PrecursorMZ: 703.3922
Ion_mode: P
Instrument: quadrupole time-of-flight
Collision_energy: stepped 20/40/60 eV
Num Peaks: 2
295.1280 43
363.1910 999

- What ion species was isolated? [2M+Na]+
- What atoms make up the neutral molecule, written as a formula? C18H24N6O
- Which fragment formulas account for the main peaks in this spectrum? 363.1910 C18H24N6NaO+, 295.1280 C13H16N6NaO+
- Contained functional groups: amide, pyrrolidine, pyrazole
- Inferred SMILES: O=C(NCC1CCCN1c1cccnn1)c1ccnn1C1CCCC1
- Assigned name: 1-cyclopentyl-N-{[1-(pyridazin-3-yl)pyrrolidin-2-yl]methyl}-1H-pyrazole-5-carboxamide
